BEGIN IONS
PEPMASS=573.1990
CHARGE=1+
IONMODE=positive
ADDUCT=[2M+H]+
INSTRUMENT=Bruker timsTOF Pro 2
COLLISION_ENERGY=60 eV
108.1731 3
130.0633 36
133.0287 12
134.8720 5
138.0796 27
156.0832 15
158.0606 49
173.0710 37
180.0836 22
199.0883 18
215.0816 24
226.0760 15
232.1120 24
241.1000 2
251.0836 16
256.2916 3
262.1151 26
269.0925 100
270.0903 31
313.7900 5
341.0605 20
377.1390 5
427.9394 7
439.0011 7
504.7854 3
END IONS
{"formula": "C15H14N2O4", "smiles": "O=C(O)C1CC1C(=O)NCc1cc(=O)[nH]c2ccccc12"}
